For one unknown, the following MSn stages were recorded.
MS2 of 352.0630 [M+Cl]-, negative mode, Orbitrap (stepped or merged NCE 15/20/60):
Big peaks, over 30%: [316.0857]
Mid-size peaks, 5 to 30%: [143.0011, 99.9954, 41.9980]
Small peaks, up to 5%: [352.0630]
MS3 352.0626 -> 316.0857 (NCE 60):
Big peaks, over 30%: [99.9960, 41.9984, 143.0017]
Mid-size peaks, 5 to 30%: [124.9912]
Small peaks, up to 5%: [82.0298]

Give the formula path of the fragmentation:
C16H16Cl2N3O2- -(ClH)-> C16H15ClN3O2-
What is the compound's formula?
C16H16ClN3O2
Structure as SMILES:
O=C1CCC(NC(=O)c2cc(Cl)c[nH]2)C(c2ccccc2)N1
